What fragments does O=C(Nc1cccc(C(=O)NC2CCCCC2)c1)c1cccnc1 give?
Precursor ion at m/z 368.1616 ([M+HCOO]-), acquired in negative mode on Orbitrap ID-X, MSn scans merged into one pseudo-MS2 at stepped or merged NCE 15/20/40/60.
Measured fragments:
322.1559 ... 1.00 (C19H20N3O2-) | 300.0449 ... 0.15 | 243.1138 ... 0.84 (C14H15N2O2-) | 197.0719 ... 0.07 (C12H9N2O-) |
195.0562 ... 0.04 (C12H7N2O-) | 121.0408 ... 0.09 (C6H5N2O-) | 118.0299 ... 0.24 (C7H4NO-) | 92.0505 ... 0.68 (C6H6N-) |
78.0350 ... 0.34 (C5H4N-) | 41.9984 ... 0.50 (CNO-)
